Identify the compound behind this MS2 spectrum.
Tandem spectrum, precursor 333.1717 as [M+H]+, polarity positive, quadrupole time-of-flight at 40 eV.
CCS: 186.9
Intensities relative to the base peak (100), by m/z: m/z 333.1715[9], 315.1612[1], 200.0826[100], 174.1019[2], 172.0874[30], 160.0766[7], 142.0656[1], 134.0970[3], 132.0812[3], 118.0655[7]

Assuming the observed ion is [M+H]+, M is 333.1717 - 1.0073 = 332.1644 Da.
Candidates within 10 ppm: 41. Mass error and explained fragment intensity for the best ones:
C12H22ClFN8 +1.3 ppm, 78%
C17H21FN4O2 -1.3 ppm, 98%
C8H23F2N8O2P -1.6 ppm, 94%
C20H20N4O +2.1 ppm, 99%
C17H24N4OS -8.0 ppm, 98%
Formula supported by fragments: C20H20N4O, +2.1 ppm, RDBE 13.
With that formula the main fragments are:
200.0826 C11H10N3O+, loss of C9H11N
172.0874 C10H10N3+, loss of C10H11NO
160.0766 C10H10NO+, loss of C10H11N3
118.0655 C8H8N+, loss of C12H13N3O
Note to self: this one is CC1Cc2ccccc2N1C(=O)Cc1nnc(-c2ccccc2)n1C, C20H20N4O.
